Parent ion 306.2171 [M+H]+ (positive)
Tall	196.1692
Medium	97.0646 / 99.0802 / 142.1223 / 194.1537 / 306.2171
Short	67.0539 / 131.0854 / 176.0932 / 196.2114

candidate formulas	C12H28ClN7 (+1.2 ppm), C17H27N3O2 (-1.6 ppm), C10H24FN9O (+3.4 ppm), C10H27N9S (-3.9 ppm)
formula	C17H27N3O2
precursor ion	C17H28N3O2+
fragments	196.1692 C12H22NO+, 194.1537 C12H20NO+, 97.0646 C6H9O+
rdbe	6
groups	tertiary amine; piperidine; pyrimidine
smiles	Cc1cnc(OCC2CCCN(CC3CCOCC3)C2)nc1
instrument	Orbitrap ID-X
collision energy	NCE 30%
